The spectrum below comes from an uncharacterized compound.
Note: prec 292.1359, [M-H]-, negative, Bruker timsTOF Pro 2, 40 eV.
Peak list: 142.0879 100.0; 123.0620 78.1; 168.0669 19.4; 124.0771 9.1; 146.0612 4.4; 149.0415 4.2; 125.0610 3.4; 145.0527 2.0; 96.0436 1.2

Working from [M-H]-: M = 292.1359 + 1.0073 = 293.1432 Da.
19 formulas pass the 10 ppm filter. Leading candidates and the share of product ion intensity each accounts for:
C16H20FNO3 +1.6 ppm, 99%
C13H21F2NO4 -2.3 ppm, 96%
C11H23N3O4S +7.7 ppm, 98%
Coverage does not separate C16H20FNO3 from C11H23N3O4S; the formula is C16H20FNO3 (+1.6 ppm, RDBE 7).
Reading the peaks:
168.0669 C8H10NO3-, loss of C8H9F
146.0612 C9H8NO-, loss of C7H11FO2
142.0879 C7H12NO2-, loss of C9H7FO
124.0771 C7H10NO-, loss of C9H9FO2
123.0620 C8H8F-, loss of C8H11NO3
Note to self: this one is c1(C)ccc(F)c(CC(=O)NC2CCC(C(=O)O)CC2)c1, C16H20FNO3.
The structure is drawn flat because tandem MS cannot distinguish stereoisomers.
